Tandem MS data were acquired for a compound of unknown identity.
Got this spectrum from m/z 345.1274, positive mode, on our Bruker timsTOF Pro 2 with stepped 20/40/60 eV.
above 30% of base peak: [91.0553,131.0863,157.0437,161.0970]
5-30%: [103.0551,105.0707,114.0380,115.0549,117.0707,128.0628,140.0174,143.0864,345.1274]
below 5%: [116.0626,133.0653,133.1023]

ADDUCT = [M+H]+
FORMULA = C18H20N2O3S
SMILES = Cc1sc(C(N)=O)cc1NC(=O)C1(c2ccccc2)CCOCC1
